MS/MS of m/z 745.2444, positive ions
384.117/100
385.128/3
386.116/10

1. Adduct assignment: [2M+Na]+
2. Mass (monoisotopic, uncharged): 361.1272
3. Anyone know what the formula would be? C15H21F2N3O3S
4. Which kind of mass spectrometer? Bruker timsTOF Pro 2
5. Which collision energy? stepped 20/40/60 eV
6. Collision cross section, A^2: 251.6
